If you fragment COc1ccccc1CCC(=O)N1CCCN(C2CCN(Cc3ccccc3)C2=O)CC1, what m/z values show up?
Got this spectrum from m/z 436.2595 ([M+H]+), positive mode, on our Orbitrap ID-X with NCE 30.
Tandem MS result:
weak | 121.0645 127.1227 217.1335 231.1492
medium | 220.1331 289.1910 436.2588
strong | 274.1913
